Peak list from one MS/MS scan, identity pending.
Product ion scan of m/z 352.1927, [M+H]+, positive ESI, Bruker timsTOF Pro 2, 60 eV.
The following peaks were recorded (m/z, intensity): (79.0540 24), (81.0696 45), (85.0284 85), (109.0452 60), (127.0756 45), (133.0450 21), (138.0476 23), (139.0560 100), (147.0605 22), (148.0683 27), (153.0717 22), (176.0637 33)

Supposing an [M+H]+ ion, M works out to 352.1927 - 1.0073 = 351.1854 Da.
Considering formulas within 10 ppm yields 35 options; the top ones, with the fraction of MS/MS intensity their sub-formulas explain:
C19H26FNO4 +2.4 ppm, 100%
C13H27FN5O3P +5.3 ppm, 91%
C12H23F2N7O3 +6.8 ppm, 91%
C14H24F3N5O2 -7.9 ppm, 91%
C15H28F2N3O2P -9.4 ppm, 91%
Note: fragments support C19H26FNO4 best. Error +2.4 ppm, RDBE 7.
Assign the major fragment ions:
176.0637 C11H9FO+, loss of C8H18NO3
148.0683 C10H9F+, loss of C9H18NO4
139.0560 C8H8FO+, loss of C11H19NO3
127.0756 C7H11O2+, loss of C12H16FNO2
109.0452 C7H6F+, loss of C12H21NO4; fluorobenzyl
85.0284 C4H5O2+, loss of C15H22FNO2
81.0696 C6H9+, loss of C13H18FNO4
For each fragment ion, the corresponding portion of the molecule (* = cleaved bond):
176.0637 *c1cccc(C2(*)CCOCC2)c1F
127.0756 *C(=O)CCC1CCCO1
Taken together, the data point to COc1cccc(C2(NC(=O)CCC3CCCO3)CCOCC2)c1F (C19H26FNO4).
